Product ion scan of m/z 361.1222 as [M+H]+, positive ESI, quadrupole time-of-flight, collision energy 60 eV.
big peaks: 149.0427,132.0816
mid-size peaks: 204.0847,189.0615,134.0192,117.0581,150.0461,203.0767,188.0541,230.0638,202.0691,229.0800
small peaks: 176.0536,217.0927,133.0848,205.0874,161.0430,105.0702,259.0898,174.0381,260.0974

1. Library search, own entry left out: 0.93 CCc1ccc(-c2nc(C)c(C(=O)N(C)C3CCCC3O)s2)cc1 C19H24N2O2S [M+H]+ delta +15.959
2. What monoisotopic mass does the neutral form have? 360.1144
3. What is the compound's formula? C18H20N2O4S
4. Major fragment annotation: 230.0638 C13H12NOS+, 204.0847 C12H14NS+, 203.0767 C12H13NS+, 189.0615 C11H11NS+, 188.0541 C11H10NS+
5. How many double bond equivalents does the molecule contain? 10
6. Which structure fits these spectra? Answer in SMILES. CCc1ccc(-c2nc(C)c(C(=O)N3CCOC(C(=O)O)C3)s2)cc1
7. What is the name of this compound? 4-[2-(4-ethylphenyl)-4-methyl-1,3-thiazole-5-carbonyl]morpholine-2-carboxylic acid
